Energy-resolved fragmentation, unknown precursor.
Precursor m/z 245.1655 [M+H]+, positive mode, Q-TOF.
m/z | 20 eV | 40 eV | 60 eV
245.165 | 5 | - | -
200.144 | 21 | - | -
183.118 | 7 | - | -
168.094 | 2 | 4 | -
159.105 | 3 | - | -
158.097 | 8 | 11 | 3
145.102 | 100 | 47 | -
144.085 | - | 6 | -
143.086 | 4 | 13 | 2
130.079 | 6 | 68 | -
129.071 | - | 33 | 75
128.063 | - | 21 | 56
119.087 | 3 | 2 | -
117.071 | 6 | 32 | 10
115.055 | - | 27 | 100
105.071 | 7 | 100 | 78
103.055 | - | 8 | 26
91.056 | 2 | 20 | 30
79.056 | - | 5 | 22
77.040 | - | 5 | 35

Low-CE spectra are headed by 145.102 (C11H13+); high-CE spectra are headed by 115.055 (C9H7+).
Anyone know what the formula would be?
C15H20N2O
Output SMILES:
Cc1ccc(C2CC(NC3(C(N)=O)CC3)C2)cc1
